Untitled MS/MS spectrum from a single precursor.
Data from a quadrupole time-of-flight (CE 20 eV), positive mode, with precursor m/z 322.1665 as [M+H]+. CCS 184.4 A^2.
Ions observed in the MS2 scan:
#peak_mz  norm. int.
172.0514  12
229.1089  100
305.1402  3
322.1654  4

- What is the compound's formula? C18H19N5O
- Can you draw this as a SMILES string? CC(CNC(=O)c1cccc(-c2ncn[nH]2)c1)Nc1ccccc1
